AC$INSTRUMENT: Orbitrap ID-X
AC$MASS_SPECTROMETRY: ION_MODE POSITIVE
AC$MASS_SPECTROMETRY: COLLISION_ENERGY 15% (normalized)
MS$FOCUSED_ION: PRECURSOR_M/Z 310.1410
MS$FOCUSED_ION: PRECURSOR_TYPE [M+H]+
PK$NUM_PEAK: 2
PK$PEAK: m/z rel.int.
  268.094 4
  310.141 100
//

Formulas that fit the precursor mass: C15H15N7O (-0.3 ppm), C13H25FNO2PS (+3.1 ppm), C12H21F2N3O2S (+4.8 ppm); 18 CHNOPSFCl formulas within 5 ppm. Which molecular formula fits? C15H15N7O. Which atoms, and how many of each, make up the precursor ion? C15H16N7O+. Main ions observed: 268.094 C12H10N7O+. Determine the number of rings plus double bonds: 12. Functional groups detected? benzene ring, pyrazole, pyrimidine. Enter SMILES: CC(C)n1nc(-c2ccc3oc(N)nc3c2)c2c(N)ncnc21. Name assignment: Sapanisertib.
